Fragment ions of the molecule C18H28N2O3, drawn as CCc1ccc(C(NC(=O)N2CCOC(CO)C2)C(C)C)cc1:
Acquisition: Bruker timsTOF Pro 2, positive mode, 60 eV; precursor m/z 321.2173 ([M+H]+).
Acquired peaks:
m/z (Th);Height %
77.039;6.1
79.055;5.8
91.055;57.9
93.071;4.6
103.055;10.2
104.062;15.3
105.070;9.7
115.055;4.1
117.070;22.1
119.086;100.0
133.102;4.1
